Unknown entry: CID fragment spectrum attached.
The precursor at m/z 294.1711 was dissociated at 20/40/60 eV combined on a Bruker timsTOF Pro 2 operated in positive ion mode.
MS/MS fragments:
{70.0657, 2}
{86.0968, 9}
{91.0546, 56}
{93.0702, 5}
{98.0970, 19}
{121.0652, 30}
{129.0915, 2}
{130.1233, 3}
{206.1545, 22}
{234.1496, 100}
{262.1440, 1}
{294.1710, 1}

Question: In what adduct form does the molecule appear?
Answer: [M+H]+
Question: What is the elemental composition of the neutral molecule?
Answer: C16H23NO4
Question: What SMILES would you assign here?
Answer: CCC(CC)(NC(=O)COc1ccccc1C)C(=O)OC
Question: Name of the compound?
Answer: methyl 2-ethyl-2-[2-(2-methylphenoxy)acetamido]butanoate
